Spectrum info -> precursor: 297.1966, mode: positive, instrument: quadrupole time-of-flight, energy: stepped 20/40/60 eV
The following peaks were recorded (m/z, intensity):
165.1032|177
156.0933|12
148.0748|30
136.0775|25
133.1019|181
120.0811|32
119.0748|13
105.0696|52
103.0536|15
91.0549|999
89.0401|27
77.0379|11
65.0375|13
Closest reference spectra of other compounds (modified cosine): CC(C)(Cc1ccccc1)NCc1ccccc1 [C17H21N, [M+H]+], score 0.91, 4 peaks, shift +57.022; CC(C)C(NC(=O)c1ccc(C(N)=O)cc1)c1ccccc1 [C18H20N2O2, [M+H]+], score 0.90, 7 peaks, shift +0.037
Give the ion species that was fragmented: [M+H]+
Which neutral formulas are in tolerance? C19H24N2O (+1.6 ppm), C12H21FN8 (+6.8 ppm), C15H30ClFO2 (-8.5 ppm), C12H29N2O4P (+9.6 ppm); 16 CHNOPSFCl formulas within 10 ppm
Which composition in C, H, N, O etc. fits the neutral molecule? C19H24N2O
What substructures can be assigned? amide, secondary amine, benzene ring
Any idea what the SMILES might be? CNC(=O)c1ccc(CNC(c2ccccc2)C(C)C)cc1
